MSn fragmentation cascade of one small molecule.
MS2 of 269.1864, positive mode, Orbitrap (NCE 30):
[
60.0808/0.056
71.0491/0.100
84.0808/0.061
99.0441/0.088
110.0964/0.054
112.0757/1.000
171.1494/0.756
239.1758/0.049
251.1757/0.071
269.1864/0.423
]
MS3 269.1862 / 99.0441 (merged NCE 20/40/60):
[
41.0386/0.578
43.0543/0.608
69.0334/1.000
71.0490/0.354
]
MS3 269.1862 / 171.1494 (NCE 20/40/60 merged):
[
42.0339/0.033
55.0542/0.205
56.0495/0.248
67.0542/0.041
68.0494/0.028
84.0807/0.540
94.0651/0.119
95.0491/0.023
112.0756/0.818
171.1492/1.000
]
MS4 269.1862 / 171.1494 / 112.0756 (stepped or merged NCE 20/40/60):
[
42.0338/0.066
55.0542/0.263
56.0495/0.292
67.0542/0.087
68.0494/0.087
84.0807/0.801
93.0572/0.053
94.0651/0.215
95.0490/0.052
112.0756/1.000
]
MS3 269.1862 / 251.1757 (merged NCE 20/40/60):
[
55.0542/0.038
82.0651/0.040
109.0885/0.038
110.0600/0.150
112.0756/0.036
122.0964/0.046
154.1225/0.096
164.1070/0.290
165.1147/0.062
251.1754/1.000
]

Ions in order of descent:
C14H25N2O3+, minus C9H18N2O gives C5H7O2+
C14H25N2O3+, minus C5H6O2 gives C9H19N2O+, minus C3H9N gives C6H10NO+
C14H25N2O3+, minus H2O gives C14H23N2O2+
Adduct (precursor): [M+H]+. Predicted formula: C14H24N2O3. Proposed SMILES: CCCNC(=O)C1CCN(C(=O)C2CCOC2)CC1.
